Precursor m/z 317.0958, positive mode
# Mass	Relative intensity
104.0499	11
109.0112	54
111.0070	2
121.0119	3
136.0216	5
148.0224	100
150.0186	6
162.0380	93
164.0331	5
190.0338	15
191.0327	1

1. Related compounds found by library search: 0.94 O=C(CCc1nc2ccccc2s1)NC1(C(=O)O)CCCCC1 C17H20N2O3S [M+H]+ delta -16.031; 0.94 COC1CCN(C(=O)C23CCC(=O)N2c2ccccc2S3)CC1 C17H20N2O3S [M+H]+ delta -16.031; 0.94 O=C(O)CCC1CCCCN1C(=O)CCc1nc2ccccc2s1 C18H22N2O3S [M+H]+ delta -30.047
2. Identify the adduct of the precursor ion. [M+H-NH3]+
3. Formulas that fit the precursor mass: C16H19N3O3S (+1.1 ppm), C9H24N3O6PS (+8.2 ppm), C13H23N3O3S2 (-9.0 ppm); 65 CHNOPSFCl formulas within 10 ppm
4. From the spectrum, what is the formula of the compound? C16H19N3O3S
5. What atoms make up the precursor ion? C16H17N2O3S+
6. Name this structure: 2,2-dimethyl-3-({3-oxo-7-thia-2-azatricyclo[6.4.0.0,2,6]dodeca-1(12),8,10-trien-6-yl}formamido)propanamide
7. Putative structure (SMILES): CC(C)(CNC(=O)C12CCC(=O)N1c1ccccc1S2)C(N)=O
8. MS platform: Bruker timsTOF Pro 2
9. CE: 60 eV
10. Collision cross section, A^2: 168.7
